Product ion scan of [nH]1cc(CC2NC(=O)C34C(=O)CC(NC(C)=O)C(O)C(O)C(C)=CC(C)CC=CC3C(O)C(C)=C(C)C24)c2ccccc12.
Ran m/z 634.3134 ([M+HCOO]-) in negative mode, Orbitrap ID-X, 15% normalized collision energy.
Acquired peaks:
- major (>30%): 101.0240	529.2690	588.3060
